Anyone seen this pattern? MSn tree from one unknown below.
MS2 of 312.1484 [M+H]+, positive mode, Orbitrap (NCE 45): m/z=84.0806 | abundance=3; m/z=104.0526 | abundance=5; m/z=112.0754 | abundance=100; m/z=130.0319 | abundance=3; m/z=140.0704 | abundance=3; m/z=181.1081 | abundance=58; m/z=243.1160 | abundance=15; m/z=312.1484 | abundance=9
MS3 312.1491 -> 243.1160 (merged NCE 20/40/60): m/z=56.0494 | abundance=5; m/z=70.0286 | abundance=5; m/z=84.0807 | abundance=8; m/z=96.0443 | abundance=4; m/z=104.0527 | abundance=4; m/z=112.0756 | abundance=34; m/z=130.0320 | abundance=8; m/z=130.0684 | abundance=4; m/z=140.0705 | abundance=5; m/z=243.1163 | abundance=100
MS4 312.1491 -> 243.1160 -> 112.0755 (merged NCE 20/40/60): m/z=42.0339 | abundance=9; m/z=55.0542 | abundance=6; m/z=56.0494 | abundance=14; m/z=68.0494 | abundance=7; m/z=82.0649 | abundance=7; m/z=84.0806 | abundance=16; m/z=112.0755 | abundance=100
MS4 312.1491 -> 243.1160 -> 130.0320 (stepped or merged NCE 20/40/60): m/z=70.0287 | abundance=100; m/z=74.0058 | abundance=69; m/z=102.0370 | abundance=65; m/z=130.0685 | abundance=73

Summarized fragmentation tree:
C13H22N5O2S+ -(C2H3N3)-> C11H19N2O2S+ -(C5H9NOS)-> C6H10NO+
C13H22N5O2S+ -(C2H3N3)-> C11H19N2O2S+ -(C6H11NO)-> C5H8NOS+
Question: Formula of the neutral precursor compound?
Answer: C13H21N5O2S
Question: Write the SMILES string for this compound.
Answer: C1CSCCN1C(=O)C1CN(CCn2nccn2)CCO1
